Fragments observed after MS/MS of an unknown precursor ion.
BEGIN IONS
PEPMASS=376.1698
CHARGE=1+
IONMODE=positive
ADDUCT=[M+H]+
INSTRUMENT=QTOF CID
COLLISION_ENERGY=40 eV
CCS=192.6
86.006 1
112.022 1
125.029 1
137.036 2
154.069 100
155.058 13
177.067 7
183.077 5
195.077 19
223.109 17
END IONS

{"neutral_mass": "375.1617", "precursor_ion": "C19H26N3O3S+", "formula": "C19H25N3O3S", "groups": "ester; urea; thiazole", "smiles": "CCOC(=O)C1=C(C)N(C2CC2)C(=O)NC1c1cnc(C2CCCC2)s1"}
